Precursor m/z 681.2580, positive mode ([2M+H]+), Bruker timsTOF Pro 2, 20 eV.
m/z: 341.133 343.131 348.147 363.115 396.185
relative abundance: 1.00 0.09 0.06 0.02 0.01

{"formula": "C19H20N2O2S"}
